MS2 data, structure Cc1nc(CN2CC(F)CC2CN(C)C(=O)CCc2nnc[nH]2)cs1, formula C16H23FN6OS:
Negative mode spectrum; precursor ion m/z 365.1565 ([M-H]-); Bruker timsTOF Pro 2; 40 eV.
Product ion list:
No.  MZ  INTENSITY
1  153.080  0.13
2  122.037  0.97
3  94.042  1.00
4  68.026  0.02
